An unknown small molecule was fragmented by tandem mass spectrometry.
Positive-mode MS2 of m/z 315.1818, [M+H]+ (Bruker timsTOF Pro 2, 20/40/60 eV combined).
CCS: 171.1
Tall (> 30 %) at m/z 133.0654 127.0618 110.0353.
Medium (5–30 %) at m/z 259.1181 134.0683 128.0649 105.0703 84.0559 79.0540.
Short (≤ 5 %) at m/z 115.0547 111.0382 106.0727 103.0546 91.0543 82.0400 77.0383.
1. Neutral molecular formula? C17H22N4O2
2. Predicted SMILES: CC(C)(C)n1nccc1NC(=O)NC1c2ccccc2CC1O
